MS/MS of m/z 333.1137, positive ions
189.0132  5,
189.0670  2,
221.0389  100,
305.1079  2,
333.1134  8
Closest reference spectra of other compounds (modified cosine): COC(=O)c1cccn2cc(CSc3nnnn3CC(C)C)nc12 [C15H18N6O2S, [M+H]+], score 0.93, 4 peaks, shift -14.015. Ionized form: [M+H]+. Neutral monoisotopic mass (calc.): 332.1055. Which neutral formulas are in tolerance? C18H17FO5 (+1.3 ppm), C14H16N6O2S (+2.6 ppm), C13H20N2O6S (+6.7 ppm), C19H16N4S (-9.5 ppm), C13H15F3N4O3 (-9.6 ppm); 82 CHNOPSFCl formulas within 10 ppm. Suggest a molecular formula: C14H16N6O2S. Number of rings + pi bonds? 10. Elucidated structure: c1(SCc2cn3cccc(C(=O)OC)c3n2)nnnn1C(C)C. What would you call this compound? methyl 2-({[1-(propan-2-yl)-1H-1,2,3,4-tetrazol-5-yl]sulfanyl}methyl)imidazo[1,2-a]pyridine-8-carboxylate. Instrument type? Bruker timsTOF Pro 2. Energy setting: 20 eV.
